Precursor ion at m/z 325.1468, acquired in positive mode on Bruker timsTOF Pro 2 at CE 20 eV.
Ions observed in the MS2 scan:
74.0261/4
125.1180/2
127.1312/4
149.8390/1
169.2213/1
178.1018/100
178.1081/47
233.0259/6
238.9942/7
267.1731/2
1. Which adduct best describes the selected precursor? [M+H]+
2. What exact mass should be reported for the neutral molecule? 324.1386
3. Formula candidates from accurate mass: C7H20ClF3N8O (-1.7 ppm), C18H17FN4O (+2.7 ppm), C10H21FN6O3S (+4.7 ppm), C11H14F2N10 (+7.5 ppm), C15H21FN4OS (-7.7 ppm); 43 CHNOPSFCl formulas within 10 ppm
4. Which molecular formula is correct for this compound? C18H17FN4O
5. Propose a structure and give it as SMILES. Fc1ccc(C2CCCN2Cc2nc(-c3ccccn3)no2)cc1
